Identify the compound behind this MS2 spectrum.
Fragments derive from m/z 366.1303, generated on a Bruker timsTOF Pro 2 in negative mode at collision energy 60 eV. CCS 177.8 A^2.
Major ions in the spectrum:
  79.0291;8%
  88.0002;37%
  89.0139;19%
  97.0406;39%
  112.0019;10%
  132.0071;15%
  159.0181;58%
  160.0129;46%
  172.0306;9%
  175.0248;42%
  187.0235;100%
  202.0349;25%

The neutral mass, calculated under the [M-H]- assumption, is 366.1303 + 1.0073 = 367.1376 Da.
Taking C15H16F3N7O from the 86 candidates at 10 ppm (+2.0 ppm error, RDBE 10).
Fragment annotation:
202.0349 C6H3F3N5-, loss of C9H12N2O
187.0235 C6H2F3N4-, loss of C9H13N3O
97.0406 C4H5N2O-, loss of C11H10F3N5
89.0139 C5HN2-, loss of C10H14F3N5O
79.0291 C4H3N2-, loss of C11H12F3N5O
Assign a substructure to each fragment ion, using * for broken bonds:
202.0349 *Nc1ccc2nnc(C(F)(F)F)n2n1
187.0235 *c1ccc2nnc(C(F)(F)F)n2n1
79.0291 *Cn1ccnc1*
What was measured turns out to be CCn1ccnc1C1OCCC1Nc1ccc2nnc(C(F)(F)F)n2n1, i.e. C15H16F3N7O.
